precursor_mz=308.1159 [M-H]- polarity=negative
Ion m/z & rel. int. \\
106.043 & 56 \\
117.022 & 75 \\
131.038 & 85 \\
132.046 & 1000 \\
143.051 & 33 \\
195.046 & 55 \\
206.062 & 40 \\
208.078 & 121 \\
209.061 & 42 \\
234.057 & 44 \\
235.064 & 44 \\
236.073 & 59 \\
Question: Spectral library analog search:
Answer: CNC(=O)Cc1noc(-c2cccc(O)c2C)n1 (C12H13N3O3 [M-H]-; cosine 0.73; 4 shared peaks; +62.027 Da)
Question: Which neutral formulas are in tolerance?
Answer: C16H15N5O2 (+1.9 ppm), C8H16F5N5O2 (+2.5 ppm), C12H20FNO7 (+2.6 ppm), C12H23NO6S (-4.6 ppm); 33 CHNOPSFCl formulas within 10 ppm
Question: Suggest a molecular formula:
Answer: C16H15N5O2
Question: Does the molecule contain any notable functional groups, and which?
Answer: amide, methoxy, benzene ring
Question: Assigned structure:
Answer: COc1ccc(C(=O)Nc2cccc(-c3nnn[nH]3)c2)c(C)c1
Question: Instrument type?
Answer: Bruker timsTOF Pro 2
Question: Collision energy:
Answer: 60 eV
Question: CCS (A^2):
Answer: 177.1
